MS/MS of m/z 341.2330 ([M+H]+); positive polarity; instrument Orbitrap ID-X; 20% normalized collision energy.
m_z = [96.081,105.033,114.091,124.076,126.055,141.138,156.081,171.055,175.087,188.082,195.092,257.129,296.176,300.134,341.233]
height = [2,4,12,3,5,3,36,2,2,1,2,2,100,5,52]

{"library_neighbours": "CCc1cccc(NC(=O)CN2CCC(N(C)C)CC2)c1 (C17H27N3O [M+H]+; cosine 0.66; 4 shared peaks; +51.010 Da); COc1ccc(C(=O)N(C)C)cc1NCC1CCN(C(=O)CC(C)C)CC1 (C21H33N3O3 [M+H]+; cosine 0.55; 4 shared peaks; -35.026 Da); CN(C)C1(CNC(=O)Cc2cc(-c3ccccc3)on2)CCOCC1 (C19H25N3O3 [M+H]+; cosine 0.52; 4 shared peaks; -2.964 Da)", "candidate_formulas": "C10H26F2N10O (-0.6 ppm), C20H28N4O (-1.7 ppm), C15H28F4N4 (+2.1 ppm), C13H25FN10 (+2.8 ppm), C14H33ClN4O3 (+4.7 ppm); 11 CHNOPSFCl formulas within 5 ppm", "formula": "C20H28N4O", "fragments": "296.176 C18H22N3O+; 156.081 C11H10N+; 124.076 C7H10NO+; 114.091 C6H12NO+; 105.033 C7H5O+", "groups": "amide; tertiary amine; benzene ring; pyridine; piperidine", "smiles": "C(Cc1cccc2cccnc12)NC(=O)CN1CCCC(N(C)C)C1"}
